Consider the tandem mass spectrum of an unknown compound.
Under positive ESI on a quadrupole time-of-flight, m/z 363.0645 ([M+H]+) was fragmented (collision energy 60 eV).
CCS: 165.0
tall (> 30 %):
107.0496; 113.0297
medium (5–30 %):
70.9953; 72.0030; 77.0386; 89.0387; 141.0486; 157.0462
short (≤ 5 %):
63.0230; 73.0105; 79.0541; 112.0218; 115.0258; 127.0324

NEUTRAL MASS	362.0570
FRAGMENTS	113.0297 C5H7NS+; 107.0496 C7H7O+; 89.0387 C7H5+; 77.0386 C6H5+
DIAGNOSTIC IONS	107.0496 = hydroxybenzyl, 77.0386 = phenyl
FORMULA	C14H16F2N2O3S2
RDBE	7
SMILES	Cc1nc(C)c(S(=O)(=O)N(C)Cc2ccc(OC(F)F)cc2)s1
